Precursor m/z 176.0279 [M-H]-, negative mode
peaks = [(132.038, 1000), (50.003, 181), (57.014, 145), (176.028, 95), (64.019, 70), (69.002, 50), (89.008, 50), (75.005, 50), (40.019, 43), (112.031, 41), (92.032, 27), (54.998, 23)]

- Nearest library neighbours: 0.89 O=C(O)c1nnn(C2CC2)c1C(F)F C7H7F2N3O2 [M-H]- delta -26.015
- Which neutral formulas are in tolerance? C5H5F2N3O2 (+1.1 ppm), C7H9ClFNO (-2.8 ppm), C10H8ClN (+3.7 ppm); 4 CHNOPSFCl formulas within 5 ppm
- Suggest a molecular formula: C5H5F2N3O2
- Write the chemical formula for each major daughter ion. 132.038 C4H4F2N3-; 112.031 C4H3FN3-
- Structure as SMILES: Cn1nnc(C(=O)O)c1C(F)F
- MS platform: Orbitrap ID-X
- Energy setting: merged NCE 15/20/60
